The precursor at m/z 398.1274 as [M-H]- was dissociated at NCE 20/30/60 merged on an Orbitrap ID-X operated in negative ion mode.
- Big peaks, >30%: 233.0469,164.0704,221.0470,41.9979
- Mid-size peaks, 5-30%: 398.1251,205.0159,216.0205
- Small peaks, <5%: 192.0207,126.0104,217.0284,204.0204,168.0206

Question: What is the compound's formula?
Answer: C21H22ClN3O3
Question: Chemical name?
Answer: 8'-CHLORO-1-(4-ETHOXYBENZOYL)-3',4'-DIHYDRO-1'H-SPIRO[PIPERIDINE-4,2'-QUINAZOLIN]-4'-ONE
Question: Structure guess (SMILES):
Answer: CCOc1ccc(C(=O)N2CCC3(CC2)NC(=O)c2cccc(Cl)c2N3)cc1
